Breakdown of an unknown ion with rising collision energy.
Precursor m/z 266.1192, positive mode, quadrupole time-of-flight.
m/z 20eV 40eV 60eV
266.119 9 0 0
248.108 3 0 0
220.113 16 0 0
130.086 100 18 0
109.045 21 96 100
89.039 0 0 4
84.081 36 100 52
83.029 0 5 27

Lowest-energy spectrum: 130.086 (C6H12NO2+) on top. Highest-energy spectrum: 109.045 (C7H6F+) on top.
adduct: [M+H]+
fragments: 220.113 C13H15FNO+; 130.086 C6H12NO2+; 109.045 C7H6F+; 84.081 C5H10N+
formula: C14H16FNO3
smiles: C(=O)(O)C1CCCCN1C(=O)Cc1ccc(F)cc1
name: (2R)-1-[2-(4-fluorophenyl)acetyl]piperidine-2-carboxylic acid
